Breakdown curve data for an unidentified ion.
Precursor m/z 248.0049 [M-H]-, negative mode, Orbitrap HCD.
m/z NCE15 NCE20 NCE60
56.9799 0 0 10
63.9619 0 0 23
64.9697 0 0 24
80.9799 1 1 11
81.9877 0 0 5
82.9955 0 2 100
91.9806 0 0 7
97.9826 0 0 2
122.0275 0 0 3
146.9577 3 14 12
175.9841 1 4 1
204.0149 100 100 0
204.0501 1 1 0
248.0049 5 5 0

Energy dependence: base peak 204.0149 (C7H10NO2S2-) at low CE -> 82.9955 (C4H3S-) at high CE.
Fragments	204.0149 C7H10NO2S2-, 146.9577 C4H3O2S2-, 82.9955 C4H3S-, 80.9799 C4HS-, 64.9697 HO2S-, 63.9619 O2S-
Formula	C8H11NO4S2
Smiles	CCN(C)S(=O)(=O)c1csc(C(=O)O)c1
